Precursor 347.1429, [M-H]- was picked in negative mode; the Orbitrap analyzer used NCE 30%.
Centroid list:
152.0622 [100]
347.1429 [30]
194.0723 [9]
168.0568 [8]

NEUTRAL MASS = 348.1510
FORMULA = C16H18F2N6O
SMILES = Cc1nc(N2CCN(c3ncnc(C4CC4)c3F)CC2)[nH]c(=O)c1F
